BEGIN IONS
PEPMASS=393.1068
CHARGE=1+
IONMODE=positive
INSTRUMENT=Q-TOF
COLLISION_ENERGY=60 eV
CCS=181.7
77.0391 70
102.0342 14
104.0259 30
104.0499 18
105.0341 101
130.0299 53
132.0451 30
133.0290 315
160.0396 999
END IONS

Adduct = [M+H]+
Formula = C19H15F3N2O4
Smiles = COc1ccc(N(CC(F)(F)F)C(=O)CN2C(=O)c3ccccc3C2=O)cc1
